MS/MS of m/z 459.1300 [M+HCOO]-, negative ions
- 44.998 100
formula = C22H22O8
fragments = 44.998 CHO2-
class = Lignan lactones / Podophyllotoxins
np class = Shikimates and Phenylpropanoids; Lignans; Arylnaphthalene and aryltetralin lignans
smiles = COc1cc(C2c3cc4c(cc3C(O)C3COC(=O)C23)OCO4)cc(OC)c1OC
name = (-)-epipodophyllotoxin
instrument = Orbitrap ID-X
collision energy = 20% (normalized)
